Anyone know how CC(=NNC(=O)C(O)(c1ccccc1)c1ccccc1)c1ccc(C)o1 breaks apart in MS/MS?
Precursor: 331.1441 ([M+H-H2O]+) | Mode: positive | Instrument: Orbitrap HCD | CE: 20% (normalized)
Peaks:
122.0597 ... 100 <C7H8NO+>; 303.1493 ... 95 <C20H19N2O+>; 331.1439 ... 79 <C21H19N2O2+>; 208.0756 ... 74 <C14H10NO+>; 180.0806 ... 31 <C13H10N+>; 123.0674 ... 21 <C7H9NO+>; 289.1340 ... 12 <C19H17N2O+>; 124.0754 ... 11 <C7H10NO+>; 249.1020 ... 11 <C16H13N2O+>; 149.0704 ... 10 <C8H9N2O+>; 221.1070 ... 9 <C15H13N2+>; 209.0838 ... 8 <C14H11NO+>
